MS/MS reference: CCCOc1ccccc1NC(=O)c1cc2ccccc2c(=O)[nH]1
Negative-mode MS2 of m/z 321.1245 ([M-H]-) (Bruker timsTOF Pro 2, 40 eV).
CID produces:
115.043|12
116.050|4
134.025|16
143.038|5
144.046|100
160.039|2
261.067|3
Ion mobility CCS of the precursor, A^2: 176.8
